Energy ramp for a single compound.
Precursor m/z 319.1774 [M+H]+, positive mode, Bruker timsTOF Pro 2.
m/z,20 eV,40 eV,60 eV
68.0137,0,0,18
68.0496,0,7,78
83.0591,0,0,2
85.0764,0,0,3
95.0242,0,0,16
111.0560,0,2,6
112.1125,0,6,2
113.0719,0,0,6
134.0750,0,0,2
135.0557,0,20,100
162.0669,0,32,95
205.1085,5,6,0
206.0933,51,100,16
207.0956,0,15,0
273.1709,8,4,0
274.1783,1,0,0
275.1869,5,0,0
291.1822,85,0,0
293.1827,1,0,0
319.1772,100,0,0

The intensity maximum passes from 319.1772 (C16H23N4O3+) at low energy to 135.0557 (C7H7N2O+) at high energy.
Molecular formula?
C16H22N4O3
Title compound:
2-cyclopropyl-6-[2-(2-methylpropyl)-3-oxopiperazine-1-carbonyl]-3,4-dihydropyrimidin-4-one
Molecular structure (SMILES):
C1(CC(C)C)C(=O)NCCN1C(=O)c1cc(=O)[nH]c(C2CC2)n1
